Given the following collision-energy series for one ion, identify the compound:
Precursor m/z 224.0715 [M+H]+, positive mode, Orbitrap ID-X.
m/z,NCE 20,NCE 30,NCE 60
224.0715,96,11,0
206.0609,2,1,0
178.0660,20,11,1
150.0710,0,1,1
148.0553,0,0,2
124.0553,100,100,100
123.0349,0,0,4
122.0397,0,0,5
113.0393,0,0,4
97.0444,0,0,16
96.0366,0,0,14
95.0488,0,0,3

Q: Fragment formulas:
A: 178.0660 C10H9FNO+; 124.0553 C7H7FN+; 97.0444 C6H6F+; 96.0366 C6H5F+
Q: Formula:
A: C11H10FNO3
Q: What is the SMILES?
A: O=C(O)C1CC(=O)N(c2ccc(F)cc2)C1
